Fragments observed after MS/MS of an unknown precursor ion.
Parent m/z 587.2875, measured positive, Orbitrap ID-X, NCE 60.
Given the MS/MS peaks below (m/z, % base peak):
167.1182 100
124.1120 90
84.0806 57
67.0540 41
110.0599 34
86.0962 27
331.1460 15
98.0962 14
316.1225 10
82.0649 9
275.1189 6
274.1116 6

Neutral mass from [M+H]+: 587.2875 - 1.0073 = 586.2802 Da.
Mass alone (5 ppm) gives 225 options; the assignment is C33H38N4O6, error +1.9 ppm, RDBE 17.
How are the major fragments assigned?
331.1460 C21H19N2O2+, loss of C12H20N2O4
316.1225 C20H16N2O2+, loss of C13H23N2O4
167.1182 C9H15N2O+, loss of C24H24N2O5
124.1120 C8H14N+, loss of C25H25N3O6
110.0599 C6H8NO+, loss of C27H31N3O5
98.0962 C6H12N+, loss of C27H27N3O6
86.0962 C5H12N+, loss of C28H27N3O6
84.0806 C5H10N+, loss of C28H29N3O6; tetrahydropyridinium (piperidine type)
67.0540 C5H7+, loss of C28H32N4O6
Fragment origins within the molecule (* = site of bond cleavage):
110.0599 *C(=O)N1CCC(*)CC1
98.0962 *C(*)N1CCCCC1
86.0962 *N1CCCCC1
84.0806 *N1CCCCC1
Identified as irinotecan (C33H38N4O6); SMILES: CCc1c2c(nc3ccc(OC(=O)N4CCC(N5CCCCC5)CC4)cc13)-c1cc3c(c(=O)n1C2)COC(=O)C3(O)CC
What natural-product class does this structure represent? Alkaloids; Tryptophan alkaloids; Pyrroloquinoline alkaloids
Detected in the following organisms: Taiwanofungus camphoratus, Glycyrrhiza glabra
